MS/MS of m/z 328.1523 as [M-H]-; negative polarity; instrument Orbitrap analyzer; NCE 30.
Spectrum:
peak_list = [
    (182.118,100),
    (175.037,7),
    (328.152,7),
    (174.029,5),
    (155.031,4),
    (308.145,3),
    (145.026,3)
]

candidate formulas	C15H19N7O2 (-1.4 ppm), C17H22F3NO2 (-2.1 ppm), C17H28ClNOS (+4.7 ppm), C12H20FN7O3 (-4.8 ppm); 20 CHNOPSFCl formulas within 5 ppm
formula	C17H22F3NO2
smiles	O=C(CC1CCCCC1)NCC(O)c1ccc(C(F)(F)F)cc1
